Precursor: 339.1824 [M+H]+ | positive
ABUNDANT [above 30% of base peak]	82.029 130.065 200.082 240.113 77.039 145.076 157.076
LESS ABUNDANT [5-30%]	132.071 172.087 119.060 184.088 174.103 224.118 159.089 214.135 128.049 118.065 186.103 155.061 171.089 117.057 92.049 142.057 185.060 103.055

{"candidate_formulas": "C16H31FO2S2 (+0.5 ppm), C19H22N4O2 (+2.5 ppm), C11H23F5N4O2 (+3.0 ppm), C15H30O6S (-3.5 ppm), C15H28ClFN2O3 (-6.3 ppm); 38 CHNOPSFCl formulas within 10 ppm", "formula": "C19H22N4O2", "name": "N-(3-tert-butyl-4-methyl-1-phenyl-1H-pyrazol-5-yl)-3-methyl-1,2-oxazole-5-carboxamide", "smiles": "Cc1cc(C(=O)Nc2c(C)c(C(C)(C)C)nn2-c2ccccc2)on1", "instrument": "Bruker timsTOF Pro 2", "collision_energy": "60 eV", "ccs": "187.5"}
